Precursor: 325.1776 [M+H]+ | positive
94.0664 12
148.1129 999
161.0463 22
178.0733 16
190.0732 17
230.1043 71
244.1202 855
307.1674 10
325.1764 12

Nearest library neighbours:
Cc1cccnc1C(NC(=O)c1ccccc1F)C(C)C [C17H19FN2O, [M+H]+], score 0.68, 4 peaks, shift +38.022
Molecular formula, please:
C17H20N6O
Precursor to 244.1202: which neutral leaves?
C5H7N
Degrees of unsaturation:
11
Give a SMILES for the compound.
c1(C(=O)N2CCCCC2c2cccn2C)nc2nccc(C)n2n1
MS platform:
Bruker timsTOF Pro 2
Which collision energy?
20 eV
Collision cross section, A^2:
251.0
